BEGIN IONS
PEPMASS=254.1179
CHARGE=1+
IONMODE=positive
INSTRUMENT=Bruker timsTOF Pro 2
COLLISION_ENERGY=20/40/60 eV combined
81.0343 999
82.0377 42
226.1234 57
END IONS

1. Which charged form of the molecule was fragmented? [M+H-NH3]+
2. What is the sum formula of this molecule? C16H18N2O2
3. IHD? 9
4. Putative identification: 1-[5-(1-methyl-1,2,3,4-tetrahydroisoquinoline-2-carbonyl)furan-2-yl]methanamine
5. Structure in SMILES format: CC1c2ccccc2CCN1C(=O)c1ccc(CN)o1
